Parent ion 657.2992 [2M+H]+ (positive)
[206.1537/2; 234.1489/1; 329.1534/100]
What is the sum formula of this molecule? C15H24N2O4S. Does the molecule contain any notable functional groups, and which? amide; sulfonamide; furan. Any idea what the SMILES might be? CC1CCCC(C)N(C(=O)c2ccc(CNS(C)(=O)=O)o2)C1. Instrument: Bruker timsTOF Pro 2. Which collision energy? 40 eV. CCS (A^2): 237.7.
